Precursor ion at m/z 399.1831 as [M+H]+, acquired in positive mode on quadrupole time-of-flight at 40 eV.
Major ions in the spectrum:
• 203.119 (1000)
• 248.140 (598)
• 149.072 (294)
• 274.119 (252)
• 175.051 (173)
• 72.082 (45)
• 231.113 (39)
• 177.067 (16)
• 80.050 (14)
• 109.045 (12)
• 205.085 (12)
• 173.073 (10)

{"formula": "C21H23FN4O3", "smiles": "CCCC(NC(=O)NCc1ccc(F)cc1)C(=O)Nc1ccc2nc(C)oc2c1"}
